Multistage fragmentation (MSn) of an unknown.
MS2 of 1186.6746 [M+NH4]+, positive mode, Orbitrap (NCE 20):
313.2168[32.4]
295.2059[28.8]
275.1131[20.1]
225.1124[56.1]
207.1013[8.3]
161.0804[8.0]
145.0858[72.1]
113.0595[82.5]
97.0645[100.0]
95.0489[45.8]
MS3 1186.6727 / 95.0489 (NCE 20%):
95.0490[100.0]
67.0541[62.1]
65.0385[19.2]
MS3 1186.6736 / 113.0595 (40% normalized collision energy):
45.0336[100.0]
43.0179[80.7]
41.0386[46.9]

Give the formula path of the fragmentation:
C60H100NO22+, minus C54H93NO21 gives C6H7O+
C60H100NO22+, minus C54H91NO20 gives C6H9O2+
What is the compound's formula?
C60H96O22
Which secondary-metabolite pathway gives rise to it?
Terpenoids > Steroids > Pregnane steroids
Connectivity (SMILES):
C1(OC)CC(OC2C(C)OC(OC3C(C)OC(OC4C(C)OC(OC5CCC6(C)C(=CCC7C6CC(OC(=O)C(C)=CC)C6(C)C(C(C)=O)CCC76O)C5)CC4OC)CC3OC)CC2OC)OC(C)C1OC1OC(CO)C(O)C(O)C1O
Compound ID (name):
Hoodigoside I
